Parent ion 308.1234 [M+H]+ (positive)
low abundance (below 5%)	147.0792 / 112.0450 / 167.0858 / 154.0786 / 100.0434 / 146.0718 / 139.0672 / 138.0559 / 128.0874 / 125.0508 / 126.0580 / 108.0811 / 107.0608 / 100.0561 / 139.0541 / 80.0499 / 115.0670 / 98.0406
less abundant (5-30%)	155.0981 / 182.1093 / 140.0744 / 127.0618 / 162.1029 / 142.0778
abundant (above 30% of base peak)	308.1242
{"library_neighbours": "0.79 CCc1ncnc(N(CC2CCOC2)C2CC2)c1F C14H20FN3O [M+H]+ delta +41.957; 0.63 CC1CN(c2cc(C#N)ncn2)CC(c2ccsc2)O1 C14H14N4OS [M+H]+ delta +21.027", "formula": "C15H18FN3OS", "smiles": "CCc1ncnc(N2CC(C)OC(c3ccsc3)C2)c1F", "instrument": "Bruker timsTOF Pro 2", "collision_energy": "20/40/60 eV combined", "ccs": "174.6"}
